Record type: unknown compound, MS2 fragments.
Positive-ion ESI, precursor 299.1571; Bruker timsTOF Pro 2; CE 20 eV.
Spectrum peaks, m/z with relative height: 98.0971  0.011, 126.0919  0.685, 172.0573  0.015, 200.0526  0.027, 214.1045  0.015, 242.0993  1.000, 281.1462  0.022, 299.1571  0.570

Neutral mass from [M+H]+: 299.1571 - 1.0073 = 298.1498 Da.
Accurate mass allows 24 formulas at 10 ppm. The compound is C15H20F2N2O2 (+1.8 ppm, 6 rings plus double bonds).
Taking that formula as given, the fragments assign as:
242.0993 C12H14F2NO2+, loss of C3H7N
126.0919 C7H12NO+, loss of C8H9F2NO
Structural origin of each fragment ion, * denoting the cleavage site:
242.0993 *CCC(*)C(=O)Nc1ccc(C)c(OC(F)F)c1
126.0919 *C(=O)C1CCNC1CC
Everything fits CCC1NCCC1C(=O)Nc1ccc(C)c(OC(F)F)c1, a C15H20F2N2O2 molecule.
